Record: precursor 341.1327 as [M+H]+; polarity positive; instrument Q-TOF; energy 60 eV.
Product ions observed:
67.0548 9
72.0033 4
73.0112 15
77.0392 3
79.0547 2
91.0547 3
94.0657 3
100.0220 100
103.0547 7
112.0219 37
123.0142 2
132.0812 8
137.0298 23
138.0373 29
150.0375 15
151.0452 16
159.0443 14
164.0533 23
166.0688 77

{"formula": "C19H20N2O2S", "groups": "amide, benzene ring, furan, thiazole", "smiles": "o1c(C(=O)NC2(c3nc(C)cs3)CCCC2)c(C)c2ccccc12"}
